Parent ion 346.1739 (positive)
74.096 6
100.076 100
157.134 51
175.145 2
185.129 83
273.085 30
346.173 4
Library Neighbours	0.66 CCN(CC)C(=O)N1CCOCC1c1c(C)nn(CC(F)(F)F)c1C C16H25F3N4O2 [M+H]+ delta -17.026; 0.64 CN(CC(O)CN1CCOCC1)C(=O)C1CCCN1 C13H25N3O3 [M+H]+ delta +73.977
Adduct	[M+H]+
Candidate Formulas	C16H22F3N3O2 (+0.6 ppm), C12H24N7O3P (-3.5 ppm), C9H25FN7O4P (-6.8 ppm), C12H27NO10 (+9.1 ppm), C13H26F3N3O2S (-9.2 ppm); 46 CHNOPSFCl formulas within 10 ppm
Formula	C16H22F3N3O2
Rdbe	6
Smiles	CCN(CC(=O)Nc1ccccc1C(F)(F)F)C(=O)N(C)C(C)C
Instrument	Bruker timsTOF Pro 2
Collision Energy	20 eV
Ccs	176.2
